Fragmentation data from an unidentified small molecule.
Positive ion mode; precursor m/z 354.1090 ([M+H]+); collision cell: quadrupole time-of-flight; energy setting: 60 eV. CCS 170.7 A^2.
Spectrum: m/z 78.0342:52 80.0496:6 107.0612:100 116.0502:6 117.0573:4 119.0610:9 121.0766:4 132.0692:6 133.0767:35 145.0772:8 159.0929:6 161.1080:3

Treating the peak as [M+H]+ leaves a neutral of 354.1090 - 1.0073 = 353.1017 Da.
Elemental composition C16H17F2N3O2S (+2.2 ppm, RDBE 9), picked from 95 formulas within 10 ppm.
Fragment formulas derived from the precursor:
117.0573 C8H7N+, loss of C8H11F2N2O2S
80.0496 C5H6N+, loss of C11H12F2N2O2S
78.0342 C5H4N+, loss of C11H14F2N2O2S
Substructures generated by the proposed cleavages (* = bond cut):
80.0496 *c1ccccn1
78.0342 *c1ccccn1
Result: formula C16H17F2N3O2S, SMILES O=S(=O)(NC1CCN(c2ccccn2)CC1)c1c(F)cccc1F
